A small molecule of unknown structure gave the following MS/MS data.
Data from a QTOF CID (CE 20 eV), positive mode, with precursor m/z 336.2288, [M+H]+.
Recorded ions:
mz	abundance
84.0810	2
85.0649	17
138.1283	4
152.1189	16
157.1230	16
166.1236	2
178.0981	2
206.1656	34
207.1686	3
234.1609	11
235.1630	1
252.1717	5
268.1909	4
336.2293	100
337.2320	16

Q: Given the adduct [M+H]+, what is the neutral mass? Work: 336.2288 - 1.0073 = 335.2215 Da.
Searched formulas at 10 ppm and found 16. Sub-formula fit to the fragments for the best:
C18H29N3O3 +1.9 ppm, 87%
C16H34NO4P -3.0 ppm, 80%
C11H26FN9O2 +6.5 ppm, 88%
Rather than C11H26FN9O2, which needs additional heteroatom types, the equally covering C18H29N3O3 is selected (+1.9 ppm, RDBE 6).
Proposed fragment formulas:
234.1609 C13H20N3O+, loss of C5H10O2
206.1656 C12H20N3+, loss of C6H10O3
157.1230 C9H17O2+, loss of C9H13N3O
152.1189 C8H14N3+, loss of C10H16O3
85.0649 C5H9O+, loss of C13H21N3O2
The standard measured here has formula C18H29N3O3 and structure CC(C)C(OCC1CCCO1)C(=O)N1CCCC(n2cccn2)C1.
Stereochemistry: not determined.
